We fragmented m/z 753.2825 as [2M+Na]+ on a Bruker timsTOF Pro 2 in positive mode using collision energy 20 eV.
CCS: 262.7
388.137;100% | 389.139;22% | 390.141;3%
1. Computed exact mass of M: 365.1463
2. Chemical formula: C17H18F3N5O
3. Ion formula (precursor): C34H36F6N10NaO2+
